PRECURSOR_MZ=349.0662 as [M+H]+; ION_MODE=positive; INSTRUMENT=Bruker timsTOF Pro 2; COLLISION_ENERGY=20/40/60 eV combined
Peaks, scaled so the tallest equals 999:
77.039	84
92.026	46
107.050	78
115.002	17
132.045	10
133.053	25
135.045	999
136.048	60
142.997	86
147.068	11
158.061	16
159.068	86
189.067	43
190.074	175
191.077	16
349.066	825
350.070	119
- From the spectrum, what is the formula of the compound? C16H13FN2O4S
- Suggested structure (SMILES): COc1ccc(-c2nc(CS(=O)(=O)c3ccc(F)cc3)no2)cc1
